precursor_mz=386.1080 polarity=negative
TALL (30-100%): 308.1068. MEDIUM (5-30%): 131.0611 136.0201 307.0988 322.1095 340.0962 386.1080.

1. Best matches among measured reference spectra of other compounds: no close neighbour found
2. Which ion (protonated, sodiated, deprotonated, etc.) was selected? [M-H]-
3. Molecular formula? C18H18FN5O2S
4. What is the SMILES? COc1cc(F)ccc1-c1ncnc(Nc2cccc(CS(C)(=N)=O)c2)n1
5. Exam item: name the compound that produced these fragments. Atuveciclib
6. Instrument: Orbitrap ID-X
7. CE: 30% (normalized)
